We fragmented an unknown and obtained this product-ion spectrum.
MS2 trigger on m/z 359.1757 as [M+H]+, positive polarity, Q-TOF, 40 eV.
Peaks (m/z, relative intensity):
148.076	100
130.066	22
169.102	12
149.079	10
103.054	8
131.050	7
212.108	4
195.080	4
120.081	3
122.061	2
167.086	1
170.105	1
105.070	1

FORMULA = C23H22N2O2
NAME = 3'-methyl-N-(2-oxo-1,2,5,6,7,8-hexahydroquinolin-5-yl)-[1,1'-biphenyl]-3-carboxamide
SMILES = c1(C(=O)NC2CCCc3[nH]c(=O)ccc32)cccc(-c2cccc(C)c2)c1
